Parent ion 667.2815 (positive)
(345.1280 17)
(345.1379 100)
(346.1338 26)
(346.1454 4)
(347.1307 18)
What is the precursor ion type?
[2M+Na]+
Chemical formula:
C15H22N4O2S
Instrument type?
Bruker timsTOF Pro 2
CE:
40 eV
Collision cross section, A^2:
244.0
